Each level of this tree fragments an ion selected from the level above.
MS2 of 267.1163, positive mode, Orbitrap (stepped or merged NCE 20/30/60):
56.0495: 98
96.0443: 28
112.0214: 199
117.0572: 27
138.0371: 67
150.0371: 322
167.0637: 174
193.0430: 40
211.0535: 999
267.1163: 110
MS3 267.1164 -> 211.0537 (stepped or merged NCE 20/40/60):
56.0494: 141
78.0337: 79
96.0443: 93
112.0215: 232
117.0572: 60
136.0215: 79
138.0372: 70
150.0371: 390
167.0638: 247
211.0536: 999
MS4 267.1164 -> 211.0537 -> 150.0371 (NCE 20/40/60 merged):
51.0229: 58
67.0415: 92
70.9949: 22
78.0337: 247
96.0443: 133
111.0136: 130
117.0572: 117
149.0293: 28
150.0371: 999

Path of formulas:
C13H19N2O2S+ -(C4H8)-> C9H11N2O2S+ -(CH3NO2)-> C8H8NS+
Q: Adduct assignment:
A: [M+H]+
Q: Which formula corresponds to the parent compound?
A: C13H18N2O2S
Q: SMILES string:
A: CC(C)(C)OC(=O)N1CC(Sc2ccccn2)C1
Q: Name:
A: TERT-BUTYL 3-(PYRIDIN-2-YLTHIO)AZETIDINE-1-CARBOXYLATE
